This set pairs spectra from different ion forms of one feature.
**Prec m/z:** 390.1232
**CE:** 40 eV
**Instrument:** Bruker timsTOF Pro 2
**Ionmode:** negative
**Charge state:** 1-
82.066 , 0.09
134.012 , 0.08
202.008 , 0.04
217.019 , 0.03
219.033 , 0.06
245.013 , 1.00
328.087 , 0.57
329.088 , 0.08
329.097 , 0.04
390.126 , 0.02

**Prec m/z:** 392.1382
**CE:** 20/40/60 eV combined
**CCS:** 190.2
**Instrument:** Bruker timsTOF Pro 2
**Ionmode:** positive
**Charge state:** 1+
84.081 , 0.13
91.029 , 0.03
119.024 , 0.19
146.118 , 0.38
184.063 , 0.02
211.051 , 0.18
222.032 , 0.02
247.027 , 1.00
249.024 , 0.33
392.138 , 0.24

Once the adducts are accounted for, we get 391.1305 from 390.1232 as [M-H]-; 391.1309 from 392.1382 as [M+H]+.
Formula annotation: C19H22ClN3O4
Major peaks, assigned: from the [M-H]- precursor, 328.087 C17H15ClN3O2-; 245.013 C12H6ClN2O2-; 219.033 C11H8ClN2O-; 202.008 C11H5ClNO-; 82.066 C5H8N-
Annotated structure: C(=O)(Nc1ccnc(Oc2ccccc2Cl)c1)N1CCCC(OCCO)C1
Can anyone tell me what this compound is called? N-[2-(2-chlorophenoxy)pyridin-4-yl]-3-(2-hydroxyethoxy)piperidine-1-carboxamide
